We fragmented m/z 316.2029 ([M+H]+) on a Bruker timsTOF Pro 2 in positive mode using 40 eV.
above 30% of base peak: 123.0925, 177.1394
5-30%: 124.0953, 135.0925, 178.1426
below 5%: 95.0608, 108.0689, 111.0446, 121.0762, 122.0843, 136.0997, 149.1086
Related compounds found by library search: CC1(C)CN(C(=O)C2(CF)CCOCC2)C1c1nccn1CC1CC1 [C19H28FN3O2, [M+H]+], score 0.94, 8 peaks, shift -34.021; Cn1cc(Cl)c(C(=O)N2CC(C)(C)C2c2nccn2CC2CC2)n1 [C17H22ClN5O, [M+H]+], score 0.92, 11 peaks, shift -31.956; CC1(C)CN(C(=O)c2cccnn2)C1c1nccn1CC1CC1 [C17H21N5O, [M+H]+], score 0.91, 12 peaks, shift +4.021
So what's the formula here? C18H25N3O2
Top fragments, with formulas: 177.1394 C11H17N2+, 135.0925 C8H11N2+, 123.0925 C7H11N2+
Q: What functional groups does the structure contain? amide; imidazole; alkyne
Connectivity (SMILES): C#CCOCCC(=O)N1CC(C)(C)C1c1nccn1CC1CC1
